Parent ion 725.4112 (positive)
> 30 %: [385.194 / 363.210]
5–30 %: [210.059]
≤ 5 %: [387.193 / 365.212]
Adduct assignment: [2M+H]+
What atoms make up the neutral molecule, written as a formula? C20H30N2O2S
What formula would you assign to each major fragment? 210.059 C10H12NO2S+
SMILES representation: CC1CCC(N(C(=O)Cn2c3c(sc2=O)CCCCC3)C2CC2)CC1
Instrument: Bruker timsTOF Pro 2
Which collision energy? 20 eV
CCS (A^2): 271.4
